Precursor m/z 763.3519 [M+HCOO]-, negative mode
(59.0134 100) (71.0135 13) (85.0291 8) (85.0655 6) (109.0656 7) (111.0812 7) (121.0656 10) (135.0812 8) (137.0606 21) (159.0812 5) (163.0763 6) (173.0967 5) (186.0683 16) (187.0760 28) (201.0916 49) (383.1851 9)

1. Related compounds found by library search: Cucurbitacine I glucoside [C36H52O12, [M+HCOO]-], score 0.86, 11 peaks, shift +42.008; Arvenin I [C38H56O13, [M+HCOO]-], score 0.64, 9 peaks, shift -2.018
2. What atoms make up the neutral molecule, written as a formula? C38H54O13
3. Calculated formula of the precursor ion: C39H55O15-
4. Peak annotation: 201.0916 C13H13O2-; 187.0760 C12H11O2-; 59.0134 C2H3O2-
5. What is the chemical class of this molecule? Steroidal glycosides
6. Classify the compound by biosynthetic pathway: Terpenoids > Triterpenoids > Cucurbitane triterpenoids
7. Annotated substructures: ester; ketone; alcohol; glycoside; steroid-type tetracycle
8. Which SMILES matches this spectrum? C1(=O)CC2(C)C(C(C)(O)C(=O)C=CC(C)(C)OC(C)=O)C(O)CC2(C)C2CC=C3C(C=C(OC4OC(CO)C(O)C(O)C4O)C(=O)C3(C)C)C12C
9. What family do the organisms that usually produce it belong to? Cucurbitaceae
10. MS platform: Orbitrap ID-X
11. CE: NCE 60
